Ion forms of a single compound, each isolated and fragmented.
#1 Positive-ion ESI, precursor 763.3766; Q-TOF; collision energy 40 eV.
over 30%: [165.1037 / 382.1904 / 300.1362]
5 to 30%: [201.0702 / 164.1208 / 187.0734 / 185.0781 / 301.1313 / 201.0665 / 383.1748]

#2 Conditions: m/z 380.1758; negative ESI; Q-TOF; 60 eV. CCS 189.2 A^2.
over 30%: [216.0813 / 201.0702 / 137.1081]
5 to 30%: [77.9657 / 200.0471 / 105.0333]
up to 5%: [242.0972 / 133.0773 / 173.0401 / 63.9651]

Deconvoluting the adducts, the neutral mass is 381.1847 from 763.3766 as [2M+H]+; 381.1831 from 380.1758 as [M-H]-.
FORMULA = C17H27N5O3S
FRAGMENTS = from the [2M+H]+ precursor, 382.1904 C17H28N5O3S+, 165.1037 C9H13N2O+
SMILES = CCc1nn(C)c(CC)c1S(=O)(=O)NC1CCCOC1c1cnn(C)c1
NAME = 3,5-diethyl-1-methyl-N-[(2R,3S)-2-(1-methyl-1H-pyrazol-4-yl)oxan-3-yl]-1H-pyrazole-4-sulfonamide
